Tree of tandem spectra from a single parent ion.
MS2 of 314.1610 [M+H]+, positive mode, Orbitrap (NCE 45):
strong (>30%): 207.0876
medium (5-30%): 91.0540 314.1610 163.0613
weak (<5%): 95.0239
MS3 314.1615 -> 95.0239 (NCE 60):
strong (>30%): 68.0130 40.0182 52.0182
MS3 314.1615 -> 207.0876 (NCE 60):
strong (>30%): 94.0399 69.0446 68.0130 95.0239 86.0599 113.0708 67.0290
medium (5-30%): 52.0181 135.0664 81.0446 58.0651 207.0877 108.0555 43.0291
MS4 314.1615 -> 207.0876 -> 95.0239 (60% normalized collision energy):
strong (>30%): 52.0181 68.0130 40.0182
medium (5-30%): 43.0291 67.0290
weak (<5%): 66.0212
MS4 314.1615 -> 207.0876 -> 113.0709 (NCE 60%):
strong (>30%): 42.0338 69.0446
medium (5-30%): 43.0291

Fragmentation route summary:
C16H20N5O2+ -(C7H9N)-> C9H11N4O2+
{"formula": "C16H19N5O2", "smiles": "Nc1nc(N2CCOCC2)ncc1C(=O)NCc1ccccc1", "name": "4-AMINO-N-BENZYL-2-(MORPHOLIN-4-YL)PYRIMIDINE-5-CARBOXAMIDE"}
